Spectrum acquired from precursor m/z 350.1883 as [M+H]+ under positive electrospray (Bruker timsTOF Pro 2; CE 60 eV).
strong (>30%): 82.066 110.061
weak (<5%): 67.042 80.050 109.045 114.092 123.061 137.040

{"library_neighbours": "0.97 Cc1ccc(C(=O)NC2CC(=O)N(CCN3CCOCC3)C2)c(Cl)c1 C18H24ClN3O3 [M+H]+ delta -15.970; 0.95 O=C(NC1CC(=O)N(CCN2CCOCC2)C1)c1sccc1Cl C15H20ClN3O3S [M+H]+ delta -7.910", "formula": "C18H24FN3O3", "groups": "amide, lactam, tertiary amine, benzene ring, morpholine, aryl fluoride", "smiles": "Cc1cc(C(=O)NC2CC(=O)N(CCN3CCOCC3)C2)ccc1F", "name": "4-fluoro-3-methyl-N-{1-[2-(morpholin-4-yl)ethyl]-5-oxopyrrolidin-3-yl}benzamide"}
